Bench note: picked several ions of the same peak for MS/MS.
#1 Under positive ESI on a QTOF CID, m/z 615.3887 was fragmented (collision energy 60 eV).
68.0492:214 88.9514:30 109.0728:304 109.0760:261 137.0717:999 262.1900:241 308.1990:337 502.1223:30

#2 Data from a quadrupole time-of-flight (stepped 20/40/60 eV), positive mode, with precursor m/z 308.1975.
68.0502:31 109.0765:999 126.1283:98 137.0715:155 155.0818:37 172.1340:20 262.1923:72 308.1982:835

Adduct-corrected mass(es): 307.1907 from 615.3887 as [2M+H]+; 307.1902 from 308.1975 as [M+H]+.
formula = C16H25N3O3
fragments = from the [M+H]+ precursor, 262.1923 C15H24N3O+, 137.0715 C7H9N2O+, 126.1283 C8H16N+, 109.0765 C6H9N2+, 68.0502 C4H6N+
smiles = C1CCCC(CC(NC(=O)Cc2c(C)n[nH]c2C)C(=O)O)C1
